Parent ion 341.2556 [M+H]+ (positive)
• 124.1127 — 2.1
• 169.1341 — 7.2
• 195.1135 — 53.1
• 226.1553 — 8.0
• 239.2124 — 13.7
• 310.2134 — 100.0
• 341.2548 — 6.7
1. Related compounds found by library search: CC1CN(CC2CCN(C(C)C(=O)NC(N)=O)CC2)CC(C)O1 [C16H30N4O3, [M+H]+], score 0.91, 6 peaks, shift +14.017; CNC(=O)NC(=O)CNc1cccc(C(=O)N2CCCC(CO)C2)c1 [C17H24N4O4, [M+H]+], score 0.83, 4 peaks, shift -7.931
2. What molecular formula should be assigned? C17H32N4O3
3. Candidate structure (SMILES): CNC(=O)NC(=O)C(C)N1CCC(CN2CC(C)OC(C)C2)CC1
4. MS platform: Bruker timsTOF Pro 2
5. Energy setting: 20 eV
6. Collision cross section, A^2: 181.6
